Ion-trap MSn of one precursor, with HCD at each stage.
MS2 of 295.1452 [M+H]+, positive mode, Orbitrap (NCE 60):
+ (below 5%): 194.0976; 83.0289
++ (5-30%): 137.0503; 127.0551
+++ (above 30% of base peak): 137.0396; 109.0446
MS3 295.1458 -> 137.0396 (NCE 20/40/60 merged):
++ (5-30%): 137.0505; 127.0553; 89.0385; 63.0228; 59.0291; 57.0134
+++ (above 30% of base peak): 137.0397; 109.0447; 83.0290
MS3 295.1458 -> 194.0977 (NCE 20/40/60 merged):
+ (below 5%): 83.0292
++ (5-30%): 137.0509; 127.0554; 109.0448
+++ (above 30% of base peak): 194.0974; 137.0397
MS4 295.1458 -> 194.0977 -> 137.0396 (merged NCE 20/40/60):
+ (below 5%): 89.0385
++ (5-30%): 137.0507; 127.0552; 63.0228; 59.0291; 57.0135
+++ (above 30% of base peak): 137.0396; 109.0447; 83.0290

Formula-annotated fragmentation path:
C15H20FN2O3+ -(C7H14N2O2)-> C8H6FO+
C15H20FN2O3+ -(C4H7NO2)-> C11H13FNO+ -(C3H7N)-> C8H6FO+
What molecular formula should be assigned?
C15H19FN2O3
Candidate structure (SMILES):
Cc1cc(C(=O)N2CCCN(CC(=O)O)CC2)ccc1F
